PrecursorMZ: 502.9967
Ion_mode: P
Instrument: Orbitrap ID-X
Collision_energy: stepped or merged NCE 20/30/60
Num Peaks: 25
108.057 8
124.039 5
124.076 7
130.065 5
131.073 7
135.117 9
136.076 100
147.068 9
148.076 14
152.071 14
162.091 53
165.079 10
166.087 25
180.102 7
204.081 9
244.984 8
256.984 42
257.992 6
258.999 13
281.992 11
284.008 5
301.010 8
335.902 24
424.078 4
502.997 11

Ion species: [M+H]+
So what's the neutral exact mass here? 501.9892
Chemical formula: C22H20Br2N2O2
Please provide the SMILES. COc1cccc(NCC(O)Cn2c3ccc(Br)cc3c3cc(Br)ccc32)c1
Title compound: P7C3-OMe
